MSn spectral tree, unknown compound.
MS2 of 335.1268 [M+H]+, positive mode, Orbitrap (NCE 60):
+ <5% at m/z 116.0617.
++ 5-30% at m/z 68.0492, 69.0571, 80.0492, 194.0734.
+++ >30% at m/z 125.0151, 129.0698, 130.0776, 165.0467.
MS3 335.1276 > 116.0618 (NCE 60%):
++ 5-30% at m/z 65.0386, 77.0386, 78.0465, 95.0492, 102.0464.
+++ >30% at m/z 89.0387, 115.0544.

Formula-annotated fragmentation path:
C16H20ClN4O2+ -(C7H12ClN4O2)-> C9H8+
1. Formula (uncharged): C16H19ClN4O2
2. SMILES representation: O=C(O)Cn1cc(CCN2CCCC2c2cccc(Cl)c2)nn1
